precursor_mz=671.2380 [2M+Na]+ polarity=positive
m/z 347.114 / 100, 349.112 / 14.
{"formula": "C16H21ClN2O3", "instrument": "Bruker timsTOF Pro 2", "collision_energy": "20/40/60 eV combined", "ccs": "240.9"}
